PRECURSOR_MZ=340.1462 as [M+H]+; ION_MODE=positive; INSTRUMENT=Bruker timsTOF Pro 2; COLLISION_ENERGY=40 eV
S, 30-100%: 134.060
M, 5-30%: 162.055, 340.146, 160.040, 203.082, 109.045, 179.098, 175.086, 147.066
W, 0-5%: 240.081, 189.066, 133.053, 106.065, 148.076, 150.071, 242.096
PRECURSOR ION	C19H19FN3O2+
FRAGMENTS	162.055 C9H8NO2+, 160.040 C9H6NO2+, 134.060 C8H8NO+
FORMULA	C19H18FN3O2
GROUPS	amide; secondary amine; benzene ring; pyridine; piperazine; furan; aryl fluoride
SMILES	Cc1ccc2oc(C(=O)N3CCNCC3c3cccc(F)c3)cc2n1
NAME	2-(3-fluorophenyl)-1-{5-methylfuro[3,2-b]pyridine-2-carbonyl}piperazine
